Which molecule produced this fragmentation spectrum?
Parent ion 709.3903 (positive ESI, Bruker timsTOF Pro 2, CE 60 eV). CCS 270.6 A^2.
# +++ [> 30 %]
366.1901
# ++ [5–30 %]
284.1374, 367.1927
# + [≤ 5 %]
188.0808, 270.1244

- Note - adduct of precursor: [2M+Na]+
- Determine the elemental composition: C18H25N5O2
- Structural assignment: CN(C)c1ccnc(C(=O)NC(c2nccn2C)C2CCOCC2)c1
